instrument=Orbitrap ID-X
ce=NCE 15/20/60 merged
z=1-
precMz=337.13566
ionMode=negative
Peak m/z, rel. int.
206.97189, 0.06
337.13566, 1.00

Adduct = [M+Cl]-
Formula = C14H26N2O3S
Groups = amide; sulfonamide; pyrrolidine
Smiles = CC1(C)C(C(=O)NCC2CCN(S(C)(=O)=O)C2)C1(C)C
Name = N-[(1-methanesulfonylpyrrolidin-3-yl)methyl]-2,2,3,3-tetramethylcyclopropane-1-carboxamide
